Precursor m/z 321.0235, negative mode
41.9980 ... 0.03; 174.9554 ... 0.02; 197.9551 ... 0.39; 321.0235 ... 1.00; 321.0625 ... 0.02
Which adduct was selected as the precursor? [M-H]-
Chemical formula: C14H15BrN2O2
Write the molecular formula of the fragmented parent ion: C14H14BrN2O2-
Translate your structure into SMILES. O=C(NC1CC(=O)N(C2CC2)C1)c1ccc(Br)cc1
MS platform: Orbitrap ID-X
Collision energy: NCE 20%
